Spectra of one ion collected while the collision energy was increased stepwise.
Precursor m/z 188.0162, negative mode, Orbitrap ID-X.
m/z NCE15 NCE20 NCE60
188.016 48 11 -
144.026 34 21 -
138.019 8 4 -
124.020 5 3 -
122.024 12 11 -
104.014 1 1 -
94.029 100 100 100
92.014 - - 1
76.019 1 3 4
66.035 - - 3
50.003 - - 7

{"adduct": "[M-H]-", "formula": "C7H5F2NO3", "name": "6-(Difluoromethoxy)picolinic acid", "smiles": "O=C(O)c1cccc(OC(F)F)n1"}
